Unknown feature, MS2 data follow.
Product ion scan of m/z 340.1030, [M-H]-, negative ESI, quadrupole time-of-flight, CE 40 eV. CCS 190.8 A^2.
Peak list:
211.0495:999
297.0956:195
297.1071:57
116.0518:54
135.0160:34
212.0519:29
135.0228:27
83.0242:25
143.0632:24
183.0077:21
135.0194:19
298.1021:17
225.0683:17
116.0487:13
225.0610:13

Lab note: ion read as [M-H]-, so M = 340.1030 + 1.0073 = 341.1103 Da.
66 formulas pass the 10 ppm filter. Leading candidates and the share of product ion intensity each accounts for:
C15H18F2N3O2P -0.6 ppm, 100%
C14H14F3N5O2 +0.9 ppm, 100%
C14H17F2N5OS -5.6 ppm, 99%
Explained-intensity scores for C14H14F3N5O2 and C15H18F2N3O2P are indistinguishable; the molecular formula is C14H14F3N5O2 (+0.9 ppm, RDBE 9).
Main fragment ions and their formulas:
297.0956 C13H12F3N4O-, loss of isocyanic acid (CHNO)
211.0495 C10H6F3N2-, loss of C4H7N3O2
135.0160 C4H2F3N2-, loss of C10H11N3O2
Pretty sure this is NC(=O)NCC(=O)NCc1ccc(-n2ccc(C(F)(F)F)n2)cc1 - formula checks out as C14H14F3N5O2.
